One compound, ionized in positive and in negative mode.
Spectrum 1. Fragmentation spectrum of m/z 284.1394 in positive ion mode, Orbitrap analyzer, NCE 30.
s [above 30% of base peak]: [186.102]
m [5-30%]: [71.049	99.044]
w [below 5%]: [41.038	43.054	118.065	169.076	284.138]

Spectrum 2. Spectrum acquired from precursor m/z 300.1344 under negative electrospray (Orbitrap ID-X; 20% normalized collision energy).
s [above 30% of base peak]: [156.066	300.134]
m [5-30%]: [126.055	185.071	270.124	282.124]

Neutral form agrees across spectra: 301.1427 from 284.1394 as [M+H-H2O]+; 301.1417 from 300.1344 as [M-H]-.
Formula	C16H19N3O3
Fragments	from the [M+H-H2O]+ precursor, 186.102 C11H12N3+, 118.065 C8H8N+, 99.044 C5H7O2+, 71.049 C4H7O+, 43.054 C3H7+
Smiles	O=C(NCC(O)c1ccc(-n2cccn2)cc1)C1CCOC1
